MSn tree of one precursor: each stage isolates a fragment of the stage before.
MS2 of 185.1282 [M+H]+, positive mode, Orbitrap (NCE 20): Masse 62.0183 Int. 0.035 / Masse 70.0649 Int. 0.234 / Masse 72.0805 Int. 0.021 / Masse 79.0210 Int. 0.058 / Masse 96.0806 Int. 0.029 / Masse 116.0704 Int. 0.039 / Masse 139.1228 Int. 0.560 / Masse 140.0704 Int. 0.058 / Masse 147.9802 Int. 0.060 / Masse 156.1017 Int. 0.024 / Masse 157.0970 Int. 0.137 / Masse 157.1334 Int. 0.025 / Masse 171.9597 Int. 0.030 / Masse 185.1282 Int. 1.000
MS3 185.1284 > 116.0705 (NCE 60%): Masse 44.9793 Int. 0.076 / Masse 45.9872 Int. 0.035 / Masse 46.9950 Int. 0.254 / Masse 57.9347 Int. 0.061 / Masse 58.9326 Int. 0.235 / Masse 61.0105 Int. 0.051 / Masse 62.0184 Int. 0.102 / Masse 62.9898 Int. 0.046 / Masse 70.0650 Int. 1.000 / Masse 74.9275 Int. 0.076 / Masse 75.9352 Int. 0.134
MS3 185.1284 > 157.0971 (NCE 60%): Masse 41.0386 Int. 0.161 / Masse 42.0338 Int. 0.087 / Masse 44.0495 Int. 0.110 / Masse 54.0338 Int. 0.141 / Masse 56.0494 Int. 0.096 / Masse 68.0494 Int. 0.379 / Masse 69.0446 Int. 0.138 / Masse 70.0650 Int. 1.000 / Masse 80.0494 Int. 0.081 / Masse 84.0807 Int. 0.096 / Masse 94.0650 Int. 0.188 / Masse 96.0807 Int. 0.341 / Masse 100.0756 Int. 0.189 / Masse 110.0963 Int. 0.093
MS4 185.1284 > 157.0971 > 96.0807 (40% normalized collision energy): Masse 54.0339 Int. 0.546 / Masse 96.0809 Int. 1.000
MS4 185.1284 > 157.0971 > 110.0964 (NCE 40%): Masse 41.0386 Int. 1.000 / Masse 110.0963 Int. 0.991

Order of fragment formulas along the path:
C9H17N2O2+ -(C4H7N)-> C5H10NO2+
C9H17N2O2+ -(C2H4)-> C7H13N2O2+ -(CH3NO2)-> C6H10N+
C9H17N2O2+ -(C2H4)-> C7H13N2O2+ -(HNO2)-> C7H12N+
{"formula": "C9H16N2O2", "smiles": "O=C(O)C1CCCN1C1CCNC1"}
